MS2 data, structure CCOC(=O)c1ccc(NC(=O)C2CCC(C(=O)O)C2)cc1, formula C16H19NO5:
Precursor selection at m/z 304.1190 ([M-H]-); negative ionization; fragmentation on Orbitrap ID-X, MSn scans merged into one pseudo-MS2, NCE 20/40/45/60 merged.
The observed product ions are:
strong (>30%): 91.043 92.051 188.108 232.098 260.129
medium (5-30%): 135.033 164.071 187.100
